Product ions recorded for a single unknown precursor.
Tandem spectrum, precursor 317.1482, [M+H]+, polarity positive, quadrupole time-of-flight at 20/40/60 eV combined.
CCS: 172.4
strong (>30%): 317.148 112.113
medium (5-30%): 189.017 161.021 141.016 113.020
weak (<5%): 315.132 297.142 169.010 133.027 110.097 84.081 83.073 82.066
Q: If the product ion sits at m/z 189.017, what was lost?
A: C7H16N2
Q: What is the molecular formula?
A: C15H19F3N2O2
Q: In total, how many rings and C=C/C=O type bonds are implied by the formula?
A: 6
Q: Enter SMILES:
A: CN1CCC(CNC(=O)c2cc(O)ccc2C(F)(F)F)CC1
